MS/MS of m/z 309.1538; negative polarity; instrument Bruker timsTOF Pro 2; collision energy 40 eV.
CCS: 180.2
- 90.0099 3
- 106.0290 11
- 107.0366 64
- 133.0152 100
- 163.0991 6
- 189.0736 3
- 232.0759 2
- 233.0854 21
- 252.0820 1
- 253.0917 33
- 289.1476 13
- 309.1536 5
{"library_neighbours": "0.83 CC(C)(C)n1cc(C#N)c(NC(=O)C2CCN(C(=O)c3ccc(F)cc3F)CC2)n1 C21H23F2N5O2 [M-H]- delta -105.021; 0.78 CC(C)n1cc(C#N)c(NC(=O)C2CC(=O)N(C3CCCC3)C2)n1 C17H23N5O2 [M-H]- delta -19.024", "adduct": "[M-H]-", "formula": "C15H20F2N4O", "neutral_losses": "FH (hydrogen fluoride) to 289.1476, C4H8 (butene) to 253.0917", "smiles": "CC(C)(C)n1cc(C#N)c(NC(=O)C2CCC(F)(F)CC2)n1", "name": "N-(1-tert-butyl-4-cyano-1H-pyrazol-3-yl)-4,4-difluorocyclohexane-1-carboxamide"}
